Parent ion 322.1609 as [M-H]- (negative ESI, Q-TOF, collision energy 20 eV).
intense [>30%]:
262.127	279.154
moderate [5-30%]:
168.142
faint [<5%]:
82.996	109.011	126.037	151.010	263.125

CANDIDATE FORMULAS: C16H25N3O2S (+4.4 ppm), C11H26ClN7S (+7.1 ppm), C13H23F2N3O4 (+7.8 ppm); 27 CHNOPSFCl formulas within 10 ppm
FORMULA: C16H25N3O2S
FRAGMENTS: 279.154 C15H23N2OS-; 263.125 C14H19N2OS-; 262.127 C15H20NOS-; 168.142 C10H18NO-; 82.996 C4H3S-
NEUTRAL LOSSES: CHNO (isocyanic acid) to 279.154
SMILES: CC1CCC(C)(NC(=O)CC(NC(N)=O)c2cccs2)CC1
